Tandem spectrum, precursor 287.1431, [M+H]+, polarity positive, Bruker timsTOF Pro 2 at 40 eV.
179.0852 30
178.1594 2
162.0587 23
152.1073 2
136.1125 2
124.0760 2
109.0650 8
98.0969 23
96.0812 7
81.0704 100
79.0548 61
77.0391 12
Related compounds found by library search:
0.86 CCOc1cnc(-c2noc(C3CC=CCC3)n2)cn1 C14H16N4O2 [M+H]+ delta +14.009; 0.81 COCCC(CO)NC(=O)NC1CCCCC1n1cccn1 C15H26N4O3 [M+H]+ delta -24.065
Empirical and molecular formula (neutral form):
C13H22N2O3S
Report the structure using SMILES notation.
C1(C(=O)N2CCCC(CS(N)(=O)=O)C2)CC1C1CC1
What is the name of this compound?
{1-[(1R,2S)-[1,1'-bi(cyclopropane)]-2-carbonyl]piperidin-3-yl}methanesulfonamide
